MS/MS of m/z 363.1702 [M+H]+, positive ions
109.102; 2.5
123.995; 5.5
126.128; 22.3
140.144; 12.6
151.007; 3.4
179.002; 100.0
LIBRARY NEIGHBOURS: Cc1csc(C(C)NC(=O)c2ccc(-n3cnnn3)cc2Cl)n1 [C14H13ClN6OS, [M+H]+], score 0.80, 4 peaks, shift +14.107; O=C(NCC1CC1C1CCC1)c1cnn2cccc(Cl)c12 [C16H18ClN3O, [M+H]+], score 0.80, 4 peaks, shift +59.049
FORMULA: C17H23ClN6O
PRECURSOR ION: C17H24ClN6O+
FRAGMENTS: 140.144 C9H18N+, 126.128 C8H16N+, 123.995 C6H3ClN+
SMILES: CN1CCCC(C)(C)C1CNC(=O)c1ccc(-n2cnnn2)cc1Cl
INSTRUMENT: Bruker timsTOF Pro 2
COLLISION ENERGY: 40 eV
CCS: 191.7
